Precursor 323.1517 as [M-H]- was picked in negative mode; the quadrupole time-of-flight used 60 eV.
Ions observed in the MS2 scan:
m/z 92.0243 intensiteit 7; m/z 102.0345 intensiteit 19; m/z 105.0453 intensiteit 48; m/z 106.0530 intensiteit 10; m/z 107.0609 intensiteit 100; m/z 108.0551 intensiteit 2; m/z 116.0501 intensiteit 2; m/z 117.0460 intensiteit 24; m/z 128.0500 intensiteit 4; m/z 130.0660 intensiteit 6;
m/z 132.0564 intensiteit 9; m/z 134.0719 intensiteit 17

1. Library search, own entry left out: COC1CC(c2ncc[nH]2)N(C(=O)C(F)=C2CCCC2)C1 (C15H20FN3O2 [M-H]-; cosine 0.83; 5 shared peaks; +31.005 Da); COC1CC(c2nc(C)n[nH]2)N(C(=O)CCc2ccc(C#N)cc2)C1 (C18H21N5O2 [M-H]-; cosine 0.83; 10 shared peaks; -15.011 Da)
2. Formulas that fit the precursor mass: C18H20N4O2 (+1.1 ppm), C12H26Cl2N6 (-1.9 ppm), C18H28OS2 (+2.5 ppm); 34 CHNOPSFCl formulas within 10 ppm
3. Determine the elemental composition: C18H20N4O2
4. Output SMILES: COC1CC(c2ncc[nH]2)N(C(=O)CCc2ccc(C#N)cc2)C1
